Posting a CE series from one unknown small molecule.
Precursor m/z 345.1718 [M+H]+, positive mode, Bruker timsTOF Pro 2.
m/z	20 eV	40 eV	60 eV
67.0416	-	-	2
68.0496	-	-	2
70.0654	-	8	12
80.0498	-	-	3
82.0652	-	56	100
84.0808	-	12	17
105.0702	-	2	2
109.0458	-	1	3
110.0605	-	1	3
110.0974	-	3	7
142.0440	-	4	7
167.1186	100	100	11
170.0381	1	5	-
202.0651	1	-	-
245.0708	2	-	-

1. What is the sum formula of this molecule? C18H21FN4O2
2. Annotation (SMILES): O=C(CN1CCCC1c1nc(Cc2ccc(F)cc2)no1)NC1CC1
